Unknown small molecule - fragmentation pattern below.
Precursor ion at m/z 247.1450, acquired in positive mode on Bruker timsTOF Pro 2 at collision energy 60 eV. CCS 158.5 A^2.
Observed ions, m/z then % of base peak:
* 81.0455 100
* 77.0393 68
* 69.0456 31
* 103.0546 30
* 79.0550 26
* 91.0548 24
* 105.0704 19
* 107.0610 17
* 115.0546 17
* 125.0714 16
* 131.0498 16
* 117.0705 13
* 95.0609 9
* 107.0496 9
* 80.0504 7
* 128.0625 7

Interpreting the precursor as [M+H]+ gives M = 247.1450 - 1.0073, i.e. 246.1377 Da.
8 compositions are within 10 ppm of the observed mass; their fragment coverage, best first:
C14H18N2O2 +3.6 ppm, 84%
C7H15FN8O +9.9 ppm, 84%
C7H18N8S +0.9 ppm, 53%
C11H19FN2O3 -1.0 ppm, 31%
C9H19ClN6 +7.1 ppm, 31%
Tie-break: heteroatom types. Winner C14H18N2O2 (+3.6 ppm, RDBE 7); runner-up C7H15FN8O needs more element kinds.
Breaking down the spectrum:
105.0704 C8H9+, loss of C6H10N2O2
103.0546 C8H7+, loss of C6H12N2O2
91.0548 C7H7+, loss of C7H12N2O2
81.0455 C4H5N2+, loss of C10H14O2
79.0550 C6H7+, loss of C8H12N2O2
77.0393 C6H5+, loss of C8H14N2O2; phenyl
69.0456 C3H5N2+, loss of C11H14O2
Interpreted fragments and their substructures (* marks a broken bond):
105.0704 *c1cc(C)ccc1C
103.0546 *c1cc(C)ccc1C
81.0455 *Cn1cccn1
69.0456 *n1cccn1
Here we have 1-(2,5-dimethylphenoxy)-3-(1H-pyrazol-1-yl)propan-2-ol, C14H18N2O2, whose SMILES is Cc1ccc(C)c(OCC(O)Cn2cccn2)c1.
Stereo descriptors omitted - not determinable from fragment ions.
